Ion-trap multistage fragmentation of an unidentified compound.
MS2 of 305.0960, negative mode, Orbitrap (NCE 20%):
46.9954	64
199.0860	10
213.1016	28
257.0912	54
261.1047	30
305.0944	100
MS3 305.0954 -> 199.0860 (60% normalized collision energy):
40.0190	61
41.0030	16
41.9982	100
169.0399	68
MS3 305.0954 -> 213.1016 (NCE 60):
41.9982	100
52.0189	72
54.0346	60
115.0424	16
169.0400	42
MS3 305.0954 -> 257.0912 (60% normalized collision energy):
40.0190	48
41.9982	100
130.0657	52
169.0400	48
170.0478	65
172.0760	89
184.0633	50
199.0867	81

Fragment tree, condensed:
C15H17N2O3S- -(CH4S)-> C14H13N2O3-
adduct	[M-H]-
formula	C15H18N2O3S
class	Organic acids and derivatives > Carboxylic acids and derivatives
name	EiM08-36790
smiles	CSCCC(NC(=O)c1ccc2ccn(C)c2c1)C(=O)O
